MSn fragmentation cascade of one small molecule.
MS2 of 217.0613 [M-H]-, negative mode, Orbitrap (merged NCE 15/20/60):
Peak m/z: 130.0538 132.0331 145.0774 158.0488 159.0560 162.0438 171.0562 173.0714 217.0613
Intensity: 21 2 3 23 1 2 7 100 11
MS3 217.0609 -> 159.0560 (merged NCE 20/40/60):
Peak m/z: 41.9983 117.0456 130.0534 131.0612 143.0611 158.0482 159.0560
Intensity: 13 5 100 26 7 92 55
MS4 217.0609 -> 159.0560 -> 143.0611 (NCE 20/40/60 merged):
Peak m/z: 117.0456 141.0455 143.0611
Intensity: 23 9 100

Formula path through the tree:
C11H9N2O3- -(C2H2O2)-> C9H7N2O- -(O)-> C9H7N2-
- Based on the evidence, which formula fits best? C11H10N2O3
- What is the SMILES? C(CC(=O)O)c1nc2ccccc2[nH]c1=O
